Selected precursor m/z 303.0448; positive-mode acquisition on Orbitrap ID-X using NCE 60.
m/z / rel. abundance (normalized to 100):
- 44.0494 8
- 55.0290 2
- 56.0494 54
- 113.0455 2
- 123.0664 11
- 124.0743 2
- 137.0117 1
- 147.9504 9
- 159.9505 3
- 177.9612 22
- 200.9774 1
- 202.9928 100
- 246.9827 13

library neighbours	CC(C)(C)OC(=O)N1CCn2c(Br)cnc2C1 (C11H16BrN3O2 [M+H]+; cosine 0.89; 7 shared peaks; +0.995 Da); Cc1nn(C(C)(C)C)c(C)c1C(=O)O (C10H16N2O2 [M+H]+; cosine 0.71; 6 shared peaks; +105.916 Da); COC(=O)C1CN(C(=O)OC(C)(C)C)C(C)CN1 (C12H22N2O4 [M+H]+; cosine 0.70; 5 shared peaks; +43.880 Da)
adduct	[M+H]+
formula	C10H15BrN4O2
precursor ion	C10H16BrN4O2+
fragments	246.9827 C6H8BrN4O2+; 202.9928 C5H8BrN4+; 56.0494 C3H6N+
smiles	CC(C)(C)OC(=O)N1CCn2c(Br)nnc2C1
